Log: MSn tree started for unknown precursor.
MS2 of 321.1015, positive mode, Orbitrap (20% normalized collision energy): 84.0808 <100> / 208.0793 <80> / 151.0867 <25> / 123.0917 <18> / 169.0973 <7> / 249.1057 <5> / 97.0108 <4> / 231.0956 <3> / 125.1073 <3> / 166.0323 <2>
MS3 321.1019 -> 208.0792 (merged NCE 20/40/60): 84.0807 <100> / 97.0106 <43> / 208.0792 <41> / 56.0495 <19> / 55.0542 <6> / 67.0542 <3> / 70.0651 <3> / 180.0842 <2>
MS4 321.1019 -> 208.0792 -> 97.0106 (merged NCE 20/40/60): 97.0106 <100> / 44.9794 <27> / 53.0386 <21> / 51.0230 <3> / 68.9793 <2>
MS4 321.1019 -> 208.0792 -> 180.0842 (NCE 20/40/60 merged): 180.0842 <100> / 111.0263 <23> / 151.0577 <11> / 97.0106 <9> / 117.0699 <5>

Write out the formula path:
C14H17N4O3S+ -(C3H3N3O2)-> C11H14NOS+ -(C6H9NO)-> C5H5S+
C14H17N4O3S+ -(C3H3N3O2)-> C11H14NOS+ -(CO)-> C10H14NS+
{"adduct": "[M+H]+", "formula": "C14H16N4O3S", "smiles": "O=C(O)c1cn(C2CCCN(C(=O)Cc3ccsc3)C2)nn1"}
